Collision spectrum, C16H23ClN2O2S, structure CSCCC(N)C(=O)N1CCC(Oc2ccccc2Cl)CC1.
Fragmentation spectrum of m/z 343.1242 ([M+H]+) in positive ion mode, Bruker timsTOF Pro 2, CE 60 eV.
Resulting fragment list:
61.011 (0.07)  67.053 (0.03)  80.051 (0.02)  82.066 (0.21)  84.081 (1.00)  85.040 (0.03)  97.052 (0.03)  104.053 (0.07)  111.093 (0.04)  112.078 (0.03)  122.060 (0.02)  127.087 (0.03)  139.087 (0.02)
